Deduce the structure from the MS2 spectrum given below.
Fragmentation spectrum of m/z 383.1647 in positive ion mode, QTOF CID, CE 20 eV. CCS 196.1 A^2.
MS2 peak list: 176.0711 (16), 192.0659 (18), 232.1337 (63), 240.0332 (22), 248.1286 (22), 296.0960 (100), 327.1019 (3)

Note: [M+H]+ assumed; M = 383.1647 - 1.0073 = 382.1574 Da.
formula_candidates=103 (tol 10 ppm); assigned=C18H26N2O5S; error=+3.1 ppm; rdbe=7
The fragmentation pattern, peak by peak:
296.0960 C14H18NO4S+, loss of morpholine (C4H9NO)
240.0332 C10H10NO4S+, loss of C8H17NO
232.1337 C14H18NO2+, loss of C4H9NO3S
176.0711 C10H10NO2+, loss of C8H17NO3S
Substructure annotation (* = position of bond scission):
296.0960 *S(=O)(=O)c1ccc2c(c1)CCN2CC(=O)OC(C)(C)C
240.0332 *OC(=O)CN1CCc2cc(S(*)(=O)=O)ccc21
232.1337 *c1ccc2c(c1)CCN2CC(=O)OC(C)(C)C
176.0711 *OC(=O)CN1CCc2cc(*)ccc21
Final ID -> CC(C)(C)OC(=O)CN1CCc2cc(S(=O)(=O)N3CCOCC3)ccc21 | C18H26N2O5S
